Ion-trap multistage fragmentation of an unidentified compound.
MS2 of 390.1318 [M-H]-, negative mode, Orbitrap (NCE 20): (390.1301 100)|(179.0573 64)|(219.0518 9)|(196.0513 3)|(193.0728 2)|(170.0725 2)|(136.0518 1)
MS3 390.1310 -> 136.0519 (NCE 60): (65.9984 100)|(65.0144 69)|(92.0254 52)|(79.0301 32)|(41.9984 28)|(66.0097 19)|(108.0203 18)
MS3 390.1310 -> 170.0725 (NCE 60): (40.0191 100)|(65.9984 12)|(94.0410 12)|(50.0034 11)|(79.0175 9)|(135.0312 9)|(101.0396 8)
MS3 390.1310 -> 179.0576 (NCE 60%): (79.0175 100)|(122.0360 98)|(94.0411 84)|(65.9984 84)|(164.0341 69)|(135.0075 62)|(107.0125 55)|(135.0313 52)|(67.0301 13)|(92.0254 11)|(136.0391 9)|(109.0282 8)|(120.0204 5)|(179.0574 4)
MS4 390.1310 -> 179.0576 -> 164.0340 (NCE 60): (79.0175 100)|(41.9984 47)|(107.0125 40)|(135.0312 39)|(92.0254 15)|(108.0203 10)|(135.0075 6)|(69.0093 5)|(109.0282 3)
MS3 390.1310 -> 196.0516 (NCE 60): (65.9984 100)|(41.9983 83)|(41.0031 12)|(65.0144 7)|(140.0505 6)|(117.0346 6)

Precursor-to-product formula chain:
C19H16N7O3- -(C13H10N4O2)-> C6H6N3O-
C19H16N7O3- -(C9H8N4O3)-> C10H8N3-
C19H16N7O3- -(C12H9N3O)-> C7H7N4O2- -(CH3)-> C6H4N4O2-
C19H16N7O3- -(C8H10N4O2)-> C11H6N3O-
Formula: C19H17N7O3
Smiles: Cn1c(=O)c2c(ncn2CC(=O)Nc2ccc(-c3ccccc3)nn2)n(C)c1=O
